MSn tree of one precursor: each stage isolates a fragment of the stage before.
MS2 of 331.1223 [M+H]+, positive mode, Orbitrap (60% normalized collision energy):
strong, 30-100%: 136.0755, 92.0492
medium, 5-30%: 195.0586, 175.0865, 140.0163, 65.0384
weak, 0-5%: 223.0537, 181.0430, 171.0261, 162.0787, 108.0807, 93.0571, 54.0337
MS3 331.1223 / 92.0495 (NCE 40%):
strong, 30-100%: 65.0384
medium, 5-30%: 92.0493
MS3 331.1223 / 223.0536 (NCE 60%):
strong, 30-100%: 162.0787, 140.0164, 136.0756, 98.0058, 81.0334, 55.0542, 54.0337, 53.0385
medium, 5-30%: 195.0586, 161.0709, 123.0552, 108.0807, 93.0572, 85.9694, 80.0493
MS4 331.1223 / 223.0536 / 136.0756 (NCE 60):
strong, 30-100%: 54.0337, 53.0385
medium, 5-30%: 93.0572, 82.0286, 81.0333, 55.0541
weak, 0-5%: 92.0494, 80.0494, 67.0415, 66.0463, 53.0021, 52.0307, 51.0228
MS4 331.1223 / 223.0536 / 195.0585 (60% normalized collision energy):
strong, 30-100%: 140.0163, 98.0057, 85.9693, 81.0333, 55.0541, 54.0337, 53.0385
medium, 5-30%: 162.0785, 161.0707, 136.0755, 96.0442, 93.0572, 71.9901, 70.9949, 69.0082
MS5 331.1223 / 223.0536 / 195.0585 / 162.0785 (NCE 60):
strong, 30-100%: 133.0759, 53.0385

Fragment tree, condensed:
C16H19N4O2S+, minus C10H13N3O2S gives C6H6N+
C16H19N4O2S+, minus C6H8N2 gives C10H11N2O2S+, minus CO gives C9H11N2OS+, minus HS gives C9H10N2O+
1. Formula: C16H18N4O2S
2. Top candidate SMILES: CCc1cc(=O)n2c(n1)SCC2CC(=O)NCc1ccncc1
